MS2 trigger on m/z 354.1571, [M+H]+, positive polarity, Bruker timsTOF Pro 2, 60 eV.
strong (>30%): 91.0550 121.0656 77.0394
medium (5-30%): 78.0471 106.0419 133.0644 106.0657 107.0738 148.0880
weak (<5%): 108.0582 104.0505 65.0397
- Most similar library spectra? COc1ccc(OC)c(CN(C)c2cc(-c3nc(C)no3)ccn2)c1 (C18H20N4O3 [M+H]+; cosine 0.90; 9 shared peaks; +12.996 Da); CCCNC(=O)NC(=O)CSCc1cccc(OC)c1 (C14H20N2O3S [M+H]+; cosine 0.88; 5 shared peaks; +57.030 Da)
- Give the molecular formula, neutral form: C18H19N5O3
- How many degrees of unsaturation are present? 12
- 2D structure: COc1ccc(OC)c(CC(=O)Nc2ccc(C)c(-n3cnnn3)c2)c1
